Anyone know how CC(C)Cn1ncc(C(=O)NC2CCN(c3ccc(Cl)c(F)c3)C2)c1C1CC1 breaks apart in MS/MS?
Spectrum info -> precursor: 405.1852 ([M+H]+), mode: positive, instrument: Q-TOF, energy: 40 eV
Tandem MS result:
strong (>30%): 107.061 [C6H7N2+] 135.056 [C7H7N2O+] 163.124 191.118 [C11H15N2O+]
weak (<5%): 80.050 [C5H6N+]
